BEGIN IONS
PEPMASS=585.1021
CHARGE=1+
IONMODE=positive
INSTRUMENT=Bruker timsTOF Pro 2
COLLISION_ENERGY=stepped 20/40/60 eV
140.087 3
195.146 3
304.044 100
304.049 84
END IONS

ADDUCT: [2M+Na]+
FORMULA: C12H12ClN3O3
